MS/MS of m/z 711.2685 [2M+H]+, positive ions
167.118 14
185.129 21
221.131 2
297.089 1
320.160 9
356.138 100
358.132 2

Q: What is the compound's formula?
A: C16H22ClN3O4
Q: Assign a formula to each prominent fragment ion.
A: 356.138 C16H23ClN3O4+, 185.129 C9H17N2O2+, 167.118 C9H15N2O+
Q: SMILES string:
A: CNC(=O)C12CCOCC1CN(C(=O)CCc1c(C)noc1Cl)C2
Q: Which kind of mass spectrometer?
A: Bruker timsTOF Pro 2
Q: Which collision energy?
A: 40 eV
Q: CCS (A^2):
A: 251.7
